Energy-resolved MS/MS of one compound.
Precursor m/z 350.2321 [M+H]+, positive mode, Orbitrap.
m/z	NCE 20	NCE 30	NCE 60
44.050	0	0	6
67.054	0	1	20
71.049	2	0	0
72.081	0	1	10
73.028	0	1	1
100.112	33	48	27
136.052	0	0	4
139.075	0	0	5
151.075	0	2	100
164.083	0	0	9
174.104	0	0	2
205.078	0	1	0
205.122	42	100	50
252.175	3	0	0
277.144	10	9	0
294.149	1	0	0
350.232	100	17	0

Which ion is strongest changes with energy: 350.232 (C20H32NO4+) at the low end, 151.075 (C9H11O2+) at the high end.
Molecular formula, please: C20H31NO4. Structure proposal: CCN(CC)CCOC(=O)C1(c2ccc(OC)c(OC)c2)CCCC1.
